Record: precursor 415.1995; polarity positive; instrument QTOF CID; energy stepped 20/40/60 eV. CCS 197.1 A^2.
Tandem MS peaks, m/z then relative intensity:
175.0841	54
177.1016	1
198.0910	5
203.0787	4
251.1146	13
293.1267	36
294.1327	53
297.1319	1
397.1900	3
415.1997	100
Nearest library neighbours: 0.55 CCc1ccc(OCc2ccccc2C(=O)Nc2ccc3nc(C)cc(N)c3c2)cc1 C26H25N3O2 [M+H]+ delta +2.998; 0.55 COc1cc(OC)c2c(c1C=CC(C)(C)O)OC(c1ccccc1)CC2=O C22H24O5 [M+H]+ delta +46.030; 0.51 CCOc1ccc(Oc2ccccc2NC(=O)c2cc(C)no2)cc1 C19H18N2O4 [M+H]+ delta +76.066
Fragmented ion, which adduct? [M+Na]+
Formula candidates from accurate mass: C24H28N2O3 (+0.7 ppm), C11H27F3N8O4 (-1.2 ppm), C22H30F2N2S (+1.3 ppm), C19H28F4N2O2 (+4.0 ppm); 66 CHNOPSFCl formulas within 10 ppm
Elemental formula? C24H28N2O3
Annotated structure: CCc1ccccc1OC(C(=O)N1CCCC2(CNC(=O)C2)C1)c1ccccc1
Which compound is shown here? 7-[2-(2-ethylphenoxy)-2-phenylacetyl]-2,7-diazaspiro[4.5]decan-3-one
